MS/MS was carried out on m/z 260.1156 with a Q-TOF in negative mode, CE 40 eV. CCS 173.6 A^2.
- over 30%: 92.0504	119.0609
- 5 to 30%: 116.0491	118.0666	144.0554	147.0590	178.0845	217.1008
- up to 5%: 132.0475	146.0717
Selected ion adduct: [M-H]-. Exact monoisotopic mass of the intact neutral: 261.1226. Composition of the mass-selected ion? C12H14N5O2-. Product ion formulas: 132.0475 C8H6NO-, 118.0666 C8H8N-, 92.0504 C6H6N-. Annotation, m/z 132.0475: C8H6NO-. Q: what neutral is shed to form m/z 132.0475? C4H8N4O. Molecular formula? C12H15N5O2. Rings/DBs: 8. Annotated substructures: amide, benzene ring. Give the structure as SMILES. CCOCC(=O)Nc1ccc(Cc2nnn[nH]2)cc1.
